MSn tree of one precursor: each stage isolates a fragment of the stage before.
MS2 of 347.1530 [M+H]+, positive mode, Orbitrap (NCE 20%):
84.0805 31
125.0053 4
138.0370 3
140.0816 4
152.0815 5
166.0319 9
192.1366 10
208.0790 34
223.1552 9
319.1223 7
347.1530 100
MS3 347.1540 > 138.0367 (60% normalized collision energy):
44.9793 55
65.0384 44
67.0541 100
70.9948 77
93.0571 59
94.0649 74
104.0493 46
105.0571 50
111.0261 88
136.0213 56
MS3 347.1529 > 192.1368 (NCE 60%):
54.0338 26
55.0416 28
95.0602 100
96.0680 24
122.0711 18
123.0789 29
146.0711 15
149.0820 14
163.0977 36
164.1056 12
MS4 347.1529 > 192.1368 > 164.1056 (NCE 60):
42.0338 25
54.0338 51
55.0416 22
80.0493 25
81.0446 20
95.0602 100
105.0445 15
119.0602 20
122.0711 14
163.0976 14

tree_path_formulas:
C17H23N4O2S+ -(C10H15N3O2)-> C7H8NS+
C17H23N4O2S+ -(C7H7O2S)-> C10H16N4+ -(C2H4)-> C8H12N4+
1. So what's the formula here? C17H22N4O2S
2. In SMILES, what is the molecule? CCOc1nccnc1NC1CCN(C(=O)Cc2cccs2)CC1
3. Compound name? 1-{4-[(3-ETHOXYPYRAZIN-2-YL)AMINO]PIPERIDIN-1-YL}-2-(THIOPHEN-2-YL)ETHAN-1-ONE
